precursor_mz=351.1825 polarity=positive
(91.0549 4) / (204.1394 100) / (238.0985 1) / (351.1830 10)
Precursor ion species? [M+H]+
Computed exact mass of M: 350.1743
Assigned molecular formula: C20H22N4O2
Calculated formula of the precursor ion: C20H23N4O2+
Indicative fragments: 91.0549 = benzyl/tropylium
Proposed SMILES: c1ccc(CN(Cc2nc(-c3cccnc3)no2)CC2CCCO2)cc1
Proposed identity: benzyl[(oxolan-2-yl)methyl]{[3-(pyridin-3-yl)-1,2,4-oxadiazol-5-yl]methyl}amine
Instrument: Bruker timsTOF Pro 2
CE: 20 eV
CCS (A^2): 186.0
